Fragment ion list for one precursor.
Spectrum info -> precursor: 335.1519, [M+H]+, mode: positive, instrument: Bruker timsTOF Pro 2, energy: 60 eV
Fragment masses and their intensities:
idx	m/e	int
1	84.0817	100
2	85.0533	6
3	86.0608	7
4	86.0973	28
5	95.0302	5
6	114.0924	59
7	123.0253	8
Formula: C16H19FN4O3
Groups: amide, tertiary amine, benzene ring, morpholine, aryl fluoride
Smiles: CCN1CCOC(C(=O)NCc2noc(-c3ccccc3F)n2)C1
